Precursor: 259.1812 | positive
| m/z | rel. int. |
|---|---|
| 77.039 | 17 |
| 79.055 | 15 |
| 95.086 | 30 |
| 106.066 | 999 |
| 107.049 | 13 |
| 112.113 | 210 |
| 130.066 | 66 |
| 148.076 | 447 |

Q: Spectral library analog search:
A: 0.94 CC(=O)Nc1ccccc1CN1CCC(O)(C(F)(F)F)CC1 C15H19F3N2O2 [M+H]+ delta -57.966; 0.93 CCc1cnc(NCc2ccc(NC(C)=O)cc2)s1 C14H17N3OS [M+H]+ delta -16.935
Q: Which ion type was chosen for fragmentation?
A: [M+H]+
Q: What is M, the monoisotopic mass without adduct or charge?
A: 258.1732
Q: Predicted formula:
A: C16H22N2O
Q: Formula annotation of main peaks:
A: 148.076 C9H10NO+; 130.066 C9H8N+; 112.113 C7H14N+; 106.066 C7H8N+; 95.086 C7H11+
Q: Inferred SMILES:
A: CC(=O)Nc1ccccc1CN1C2CCCC1CC2
Q: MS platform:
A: Bruker timsTOF Pro 2
Q: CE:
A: 40 eV
Q: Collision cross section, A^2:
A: 157.5
